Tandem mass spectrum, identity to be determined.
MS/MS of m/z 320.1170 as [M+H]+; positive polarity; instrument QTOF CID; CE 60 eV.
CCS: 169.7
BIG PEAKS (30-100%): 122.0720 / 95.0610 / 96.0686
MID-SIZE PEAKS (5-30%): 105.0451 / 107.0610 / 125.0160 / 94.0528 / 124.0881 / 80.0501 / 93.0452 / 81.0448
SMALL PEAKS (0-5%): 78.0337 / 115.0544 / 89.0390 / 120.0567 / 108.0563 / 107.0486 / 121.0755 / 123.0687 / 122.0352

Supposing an [M+H]+ ion, M works out to 320.1170 - 1.0073 = 319.1097 Da.
Formula: C16H18ClN3O2, +3.0 ppm, RDBE 9 (one of 53 candidates at 10 ppm).
Observed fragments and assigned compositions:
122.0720 C6H8N3+, loss of C10H11ClO2
107.0610 C6H7N2+, loss of C10H12ClNO2
105.0451 C6H5N2+, loss of C10H14ClNO2
96.0686 C5H8N2+, loss of C11H11ClNO2
95.0610 C5H7N2+, loss of C11H12ClNO2
These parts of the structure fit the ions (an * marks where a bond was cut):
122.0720 *N1CCc2[nH]ncc2C1
107.0610 *CCc1[nH]ncc1C*
105.0451 *CCc1[nH]ncc1C*
Assigned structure Cc1cc(Cl)ccc1OC(C)C(=O)N1CCc2[nH]ncc2C1; molecular formula C16H18ClN3O2.
